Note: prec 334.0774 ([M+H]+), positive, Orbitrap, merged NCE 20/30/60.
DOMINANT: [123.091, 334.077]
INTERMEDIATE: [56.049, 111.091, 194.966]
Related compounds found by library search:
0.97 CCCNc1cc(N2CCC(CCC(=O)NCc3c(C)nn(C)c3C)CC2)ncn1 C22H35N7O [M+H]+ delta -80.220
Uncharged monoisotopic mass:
333.0703
Which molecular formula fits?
C16H16ClN3OS
Which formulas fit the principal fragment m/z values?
194.966 C9H4ClOS+, 123.091 C7H11N2+, 111.091 C6H11N2+
Which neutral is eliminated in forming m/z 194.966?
C7H13N3
Functional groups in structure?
amide, benzene ring, thiophene, pyrazole, aryl chloride
SMILES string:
c12ccccc1c(Cl)c(C(=O)NCc1c(C)nn(C)c1C)s2
What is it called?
3-chloro-N-[(1,3,5-trimethyl-1H-pyrazol-4-yl)methyl]-1-benzothiophene-2-carboxamide
